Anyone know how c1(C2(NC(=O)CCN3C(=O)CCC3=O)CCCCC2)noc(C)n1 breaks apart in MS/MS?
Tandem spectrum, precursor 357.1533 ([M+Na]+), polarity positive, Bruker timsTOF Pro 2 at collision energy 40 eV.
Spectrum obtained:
INTENSE: 98.0975 / 154.0513 / 273.1213 / 357.1533
MODERATE: 126.0560
